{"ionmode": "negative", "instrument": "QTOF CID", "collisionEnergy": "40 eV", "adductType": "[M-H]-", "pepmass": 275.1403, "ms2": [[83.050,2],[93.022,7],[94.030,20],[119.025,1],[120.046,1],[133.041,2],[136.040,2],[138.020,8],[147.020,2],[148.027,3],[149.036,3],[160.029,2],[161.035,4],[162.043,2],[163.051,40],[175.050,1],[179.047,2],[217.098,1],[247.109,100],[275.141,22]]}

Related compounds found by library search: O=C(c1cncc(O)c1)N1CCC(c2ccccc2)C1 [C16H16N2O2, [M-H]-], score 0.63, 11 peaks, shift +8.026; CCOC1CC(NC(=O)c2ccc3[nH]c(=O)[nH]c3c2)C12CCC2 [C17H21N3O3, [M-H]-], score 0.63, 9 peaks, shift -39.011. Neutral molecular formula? C15H20N2O3. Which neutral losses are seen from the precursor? C2H4 (ethylene) to 247.109. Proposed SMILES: O=C(c1cncc(O)c1)N1CCOCC(C2CCC2)C1.
